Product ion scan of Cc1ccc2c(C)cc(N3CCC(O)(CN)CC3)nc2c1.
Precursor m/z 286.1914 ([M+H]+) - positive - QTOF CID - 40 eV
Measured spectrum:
strong (>30%): 96.081 173.108 185.108
medium (5-30%): 81.058 129.070 156.081 172.099 187.122 237.139 239.154 251.154
weak (<5%): 223.122
CCS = 170.7
